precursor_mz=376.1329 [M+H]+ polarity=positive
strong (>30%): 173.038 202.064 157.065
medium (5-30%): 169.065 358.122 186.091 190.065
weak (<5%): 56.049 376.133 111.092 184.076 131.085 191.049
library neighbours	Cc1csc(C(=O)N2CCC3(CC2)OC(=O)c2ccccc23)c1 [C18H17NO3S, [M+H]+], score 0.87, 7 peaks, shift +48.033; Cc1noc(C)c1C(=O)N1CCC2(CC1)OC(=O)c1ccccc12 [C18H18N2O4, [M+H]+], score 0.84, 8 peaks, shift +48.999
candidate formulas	C16H15F2N7O2 (+0.3 ppm), C18H18F5NO2 (-0.4 ppm), C18H21N3O4S (+0.9 ppm), C13H24F3N3O2S2 (-1.5 ppm), C21H20F3NS (-3.3 ppm); 51 CHNOPSFCl formulas within 5 ppm
formula	C18H21N3O4S
smiles	Cn1nc(C)c(S(=O)(=O)N2CCC3(CC2)OC(=O)c2ccccc23)c1C
instrument	Orbitrap ID-X
collision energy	NCE 30
